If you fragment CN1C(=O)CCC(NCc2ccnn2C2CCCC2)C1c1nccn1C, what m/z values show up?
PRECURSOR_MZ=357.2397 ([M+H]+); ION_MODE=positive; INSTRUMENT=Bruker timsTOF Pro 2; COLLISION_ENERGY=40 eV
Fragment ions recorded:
326.199 10,
258.136 7,
243.160 36,
242.153 31,
178.098 9,
176.082 40,
175.098 62,
174.090 11,
149.108 93,
95.061 24,
83.061 100,
81.045 46
CCS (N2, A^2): 183.1
